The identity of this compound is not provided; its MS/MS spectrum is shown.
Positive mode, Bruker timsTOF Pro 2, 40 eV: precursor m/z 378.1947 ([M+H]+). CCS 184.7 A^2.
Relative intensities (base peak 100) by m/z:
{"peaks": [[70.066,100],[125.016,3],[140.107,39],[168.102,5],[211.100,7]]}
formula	C20H28ClN3O2
smiles	c1cccc(CN2CCN(C(=O)C3CCCN3C(=O)C(C)C)CC2)c1Cl
